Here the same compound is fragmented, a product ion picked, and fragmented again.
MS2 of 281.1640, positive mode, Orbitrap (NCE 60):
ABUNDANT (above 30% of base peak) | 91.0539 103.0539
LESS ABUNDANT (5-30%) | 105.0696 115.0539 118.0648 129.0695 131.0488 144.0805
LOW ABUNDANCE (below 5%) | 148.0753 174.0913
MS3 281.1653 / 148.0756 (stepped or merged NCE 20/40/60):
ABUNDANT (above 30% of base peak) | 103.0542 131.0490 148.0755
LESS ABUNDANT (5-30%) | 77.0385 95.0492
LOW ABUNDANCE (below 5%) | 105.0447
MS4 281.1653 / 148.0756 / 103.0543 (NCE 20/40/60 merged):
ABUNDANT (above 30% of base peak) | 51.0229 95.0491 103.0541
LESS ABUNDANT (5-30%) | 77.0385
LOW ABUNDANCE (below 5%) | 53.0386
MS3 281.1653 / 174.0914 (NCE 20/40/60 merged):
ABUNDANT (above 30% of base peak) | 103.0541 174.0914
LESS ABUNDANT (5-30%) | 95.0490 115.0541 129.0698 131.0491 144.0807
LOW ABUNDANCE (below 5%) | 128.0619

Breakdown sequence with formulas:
C18H21N2O+, minus C9H11N gives C9H10NO+, minus CH3NO gives C8H7+
C18H21N2O+, minus C7H9N gives C11H12NO+
1. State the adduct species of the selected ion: [M+H]+
2. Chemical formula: C18H20N2O
3. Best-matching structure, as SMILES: NCCN(Cc1ccccc1)C(=O)C1Cc2ccccc21
